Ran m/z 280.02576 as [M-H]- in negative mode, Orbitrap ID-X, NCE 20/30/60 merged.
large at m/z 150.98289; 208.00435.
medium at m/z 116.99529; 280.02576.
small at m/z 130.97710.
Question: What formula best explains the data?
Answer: C10H10F3NO3S
Question: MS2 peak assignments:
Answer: 150.98289 C5H2F3S-
Question: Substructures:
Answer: carboxylic acid, amide, thiophene, trifluoromethyl
Question: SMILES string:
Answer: CN(CCC(=O)O)C(=O)c1ccsc1C(F)(F)F
